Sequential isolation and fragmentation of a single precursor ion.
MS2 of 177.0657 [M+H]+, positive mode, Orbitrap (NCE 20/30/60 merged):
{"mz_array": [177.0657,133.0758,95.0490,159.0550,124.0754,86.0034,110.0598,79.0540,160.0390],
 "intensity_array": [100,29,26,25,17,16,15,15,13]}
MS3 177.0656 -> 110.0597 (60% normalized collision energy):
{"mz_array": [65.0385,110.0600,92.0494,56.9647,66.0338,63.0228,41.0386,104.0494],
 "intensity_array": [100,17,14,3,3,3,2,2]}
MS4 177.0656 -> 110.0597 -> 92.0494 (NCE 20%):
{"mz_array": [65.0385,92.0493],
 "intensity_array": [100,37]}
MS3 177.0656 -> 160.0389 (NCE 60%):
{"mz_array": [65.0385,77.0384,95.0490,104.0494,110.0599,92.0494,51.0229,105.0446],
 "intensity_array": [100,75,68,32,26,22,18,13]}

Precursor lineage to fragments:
C9H9N2O2+ -(H3N)-> C9H6NO2+
Anyone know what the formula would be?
C9H8N2O2
Any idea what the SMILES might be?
Cc1ccn2ncc(C(=O)O)c2c1
